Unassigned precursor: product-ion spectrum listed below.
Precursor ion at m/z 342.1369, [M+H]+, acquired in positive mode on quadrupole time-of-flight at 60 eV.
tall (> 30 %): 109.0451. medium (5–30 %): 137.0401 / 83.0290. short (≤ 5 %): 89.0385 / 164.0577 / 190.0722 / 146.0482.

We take [M+H]+, so the intact neutral weighs 342.1369 - 1.0073 = 341.1296 Da.
Even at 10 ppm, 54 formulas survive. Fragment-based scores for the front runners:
C14H17F2N5O3 -0.9 ppm, 100%
C17H16FN5O2 +2.4 ppm, 100%
C15H21FN3O3P -2.4 ppm, 100%
C12H17ClFN9 +4.9 ppm, 100%
Fragment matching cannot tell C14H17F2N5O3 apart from C17H16FN5O2; the correct formula is C17H16FN5O2 (+2.4 ppm, RDBE 12).
Explained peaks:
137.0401 C8H6FO+, loss of C9H11N5O
109.0451 C7H6F+, loss of C10H11N5O2; fluorobenzyl
Fragment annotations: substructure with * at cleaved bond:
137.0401 *C(=O)c1ccc(C)c(F)c1
109.0451 *c1ccc(C)c(F)c1
The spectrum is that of 3-fluoro-N-[4-methoxy-3-(5-methyl-1H-1,2,3,4-tetrazol-1-yl)phenyl]-4-methylbenzamide, C17H16FN5O2, SMILES COc1ccc(NC(=O)c2ccc(C)c(F)c2)cc1-n1nnnc1C.
